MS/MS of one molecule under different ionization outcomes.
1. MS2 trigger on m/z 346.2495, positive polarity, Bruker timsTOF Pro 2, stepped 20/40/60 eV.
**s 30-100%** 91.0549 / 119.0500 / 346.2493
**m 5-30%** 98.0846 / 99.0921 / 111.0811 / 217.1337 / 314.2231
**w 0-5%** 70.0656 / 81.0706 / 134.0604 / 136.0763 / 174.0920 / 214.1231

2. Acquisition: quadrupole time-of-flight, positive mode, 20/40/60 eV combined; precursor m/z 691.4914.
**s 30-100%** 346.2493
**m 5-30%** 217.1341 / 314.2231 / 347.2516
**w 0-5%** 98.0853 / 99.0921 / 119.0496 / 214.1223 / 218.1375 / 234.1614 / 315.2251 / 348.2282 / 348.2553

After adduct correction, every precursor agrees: 345.2422 from 346.2495 as [M+H]+, 345.2421 from 691.4914 as [2M+H]+.
Question: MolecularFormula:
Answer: C20H31N3O2
Question: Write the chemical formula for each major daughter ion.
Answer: from the [M+H]+ precursor, 314.2231 C19H28N3O+, 217.1337 C13H17N2O+, 119.0500 C8H7O+, 98.0846 C5H10N2+, 91.0549 C7H7+
Question: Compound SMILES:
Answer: C(c1cccc(C(=O)NC2CCCCC2OC)c1)N1CCN(C)CC1
